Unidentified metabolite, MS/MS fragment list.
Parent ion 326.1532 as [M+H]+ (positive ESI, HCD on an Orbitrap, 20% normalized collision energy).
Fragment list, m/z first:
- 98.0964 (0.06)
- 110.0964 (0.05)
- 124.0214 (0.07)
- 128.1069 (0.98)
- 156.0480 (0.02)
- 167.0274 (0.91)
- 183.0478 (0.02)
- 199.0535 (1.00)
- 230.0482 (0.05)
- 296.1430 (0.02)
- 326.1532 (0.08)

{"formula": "C15H23N3O3S", "smiles": "COC(C)c1nc(CNC(=O)N2CCC3(CCO3)CC2)cs1"}
